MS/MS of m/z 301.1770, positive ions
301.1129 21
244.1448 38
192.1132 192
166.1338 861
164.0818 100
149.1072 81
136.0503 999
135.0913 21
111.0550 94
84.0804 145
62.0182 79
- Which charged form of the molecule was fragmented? [M+H]+
- Mass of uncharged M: 300.1699
- Which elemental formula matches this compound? C15H20N6O
- What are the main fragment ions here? 192.1132 C10H14N3O+, 166.1338 C9H16N3+, 164.0818 C8H10N3O+, 136.0503 C6H6N3O+, 84.0804 C5H10N+
- Which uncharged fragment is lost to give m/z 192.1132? C5H7N3
- Propose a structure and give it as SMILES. c1cc(NC(=O)N2CCC(c3cnn(C)c3)CC2)nc(C)n1
- Instrument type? Orbitrap ID-X
- Which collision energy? NCE 30%
